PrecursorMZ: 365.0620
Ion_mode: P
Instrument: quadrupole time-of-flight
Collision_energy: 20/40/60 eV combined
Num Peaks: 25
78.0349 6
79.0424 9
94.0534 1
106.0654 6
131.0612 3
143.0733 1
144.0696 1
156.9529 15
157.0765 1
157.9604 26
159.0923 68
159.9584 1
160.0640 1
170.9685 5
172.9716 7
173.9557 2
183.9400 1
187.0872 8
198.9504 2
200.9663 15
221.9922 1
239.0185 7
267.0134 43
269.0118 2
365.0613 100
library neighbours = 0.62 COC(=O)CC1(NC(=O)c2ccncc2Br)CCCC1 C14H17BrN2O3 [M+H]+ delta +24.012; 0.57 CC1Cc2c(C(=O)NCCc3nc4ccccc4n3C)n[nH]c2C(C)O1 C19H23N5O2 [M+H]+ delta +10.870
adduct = [M+H]+
formula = C15H17BrN4O2
fragments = 267.0134 C11H12BrN2O+; 239.0185 C10H12BrN2+; 200.9663 C6H6BrN2O+; 187.0872 C11H11N2O+; 159.0923 C10H11N2+; 157.9604 C5H5BrN+; 156.9529 C5H4BrN+; 79.0424 C5H5N+
groups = amide, pyridine, aryl bromide
smiles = CCc1nc(C2(NC(=O)c3ccncc3Br)CCCC2)no1
